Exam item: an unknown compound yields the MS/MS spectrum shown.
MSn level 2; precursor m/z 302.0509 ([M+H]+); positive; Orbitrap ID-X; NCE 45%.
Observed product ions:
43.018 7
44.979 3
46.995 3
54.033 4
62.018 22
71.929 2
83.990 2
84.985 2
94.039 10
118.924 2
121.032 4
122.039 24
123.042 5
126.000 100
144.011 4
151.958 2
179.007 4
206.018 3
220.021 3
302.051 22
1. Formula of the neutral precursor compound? C13H8FN5OS
2. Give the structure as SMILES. Cc1cc(-c2nn3c(-c4cccc(F)c4)nnc3s2)no1
